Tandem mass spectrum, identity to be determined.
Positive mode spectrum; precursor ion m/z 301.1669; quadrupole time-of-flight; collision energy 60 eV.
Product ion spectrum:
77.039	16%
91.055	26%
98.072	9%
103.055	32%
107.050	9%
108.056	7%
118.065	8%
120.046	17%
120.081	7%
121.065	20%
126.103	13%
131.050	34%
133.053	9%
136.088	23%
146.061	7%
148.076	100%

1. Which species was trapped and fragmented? [M+H]+
2. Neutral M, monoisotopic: 300.1586
3. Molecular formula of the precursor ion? C16H21N4O2+
4. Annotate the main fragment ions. 148.076 C9H10NO+, 131.050 C9H7O+, 103.055 C8H7+
5. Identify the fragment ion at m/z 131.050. C9H7O+
6. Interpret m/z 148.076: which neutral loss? C7H11N3O
7. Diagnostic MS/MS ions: 91.055 = benzyl/tropylium, 77.039 = phenyl
8. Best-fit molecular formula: C16H20N4O2
9. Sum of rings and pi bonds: 9
10. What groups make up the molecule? amide; secondary amine; benzene ring; pyrazole
11. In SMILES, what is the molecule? CCc1cc(NC(=O)C2NCCOc3ccccc32)nn1C
